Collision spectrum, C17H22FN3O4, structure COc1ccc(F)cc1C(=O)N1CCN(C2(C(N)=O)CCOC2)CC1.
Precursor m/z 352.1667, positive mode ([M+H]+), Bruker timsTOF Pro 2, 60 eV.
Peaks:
75.0235 31
77.0393 44
82.0222 32
95.0299 383
97.0456 98
110.0169 370
123.0358 20
125.0406 29
138.0119 160
153.0352 999
